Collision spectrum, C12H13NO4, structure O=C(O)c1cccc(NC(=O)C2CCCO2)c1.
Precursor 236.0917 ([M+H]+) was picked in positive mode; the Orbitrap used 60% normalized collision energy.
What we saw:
71.0488,100 "C4H7O+"
41.0384,19 "C3H5+"
43.0541,18 "C3H7+"
65.0383,6 "C5H5+"
121.0280,2 "C7H5O2+"
136.0391,2 "C7H6NO2+"
